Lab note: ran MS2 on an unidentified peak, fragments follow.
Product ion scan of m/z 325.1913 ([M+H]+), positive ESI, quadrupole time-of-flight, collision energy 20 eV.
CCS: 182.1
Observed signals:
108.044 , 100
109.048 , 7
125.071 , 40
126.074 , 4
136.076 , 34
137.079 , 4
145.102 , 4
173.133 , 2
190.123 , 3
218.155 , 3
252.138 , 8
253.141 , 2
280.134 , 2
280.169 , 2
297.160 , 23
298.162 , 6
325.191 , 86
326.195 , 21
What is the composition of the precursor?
C20H25N2O2+
Which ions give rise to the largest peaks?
136.076 C8H10NO+, 125.071 C6H9N2O+, 108.044 C6H6NO+
How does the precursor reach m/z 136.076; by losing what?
C12H15NO
Give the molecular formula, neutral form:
C20H24N2O2
Output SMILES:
CCOc1ncccc1CNC(=O)Cc1ccc2c(c1)CCCC2
What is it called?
N-[(2-ethoxypyridin-3-yl)methyl]-2-(5,6,7,8-tetrahydronaphthalen-2-yl)acetamide
